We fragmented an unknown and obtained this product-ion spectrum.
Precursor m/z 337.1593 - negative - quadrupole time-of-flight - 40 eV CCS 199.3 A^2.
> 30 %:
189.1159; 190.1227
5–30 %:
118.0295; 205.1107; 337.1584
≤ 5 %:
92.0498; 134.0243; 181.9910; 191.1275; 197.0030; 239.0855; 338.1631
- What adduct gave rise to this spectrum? [M-H]-
- Molecular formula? C17H26N2O3S
- Candidate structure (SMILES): CCC(CC)C(=O)Nc1ccc(S(=O)(=O)NC2CCCC2)cc1
